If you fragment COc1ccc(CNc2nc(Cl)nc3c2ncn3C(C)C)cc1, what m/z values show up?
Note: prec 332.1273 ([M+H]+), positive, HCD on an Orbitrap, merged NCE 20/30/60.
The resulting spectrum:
|mass/charge|Rel. Int.|
|:---|:---|
|91.0539|3|
|121.0646|85|
|146.0459|9|
|155.0118|2|
|182.0228|59|
|224.0698|100|
|290.0809|3|
|332.1276|12|
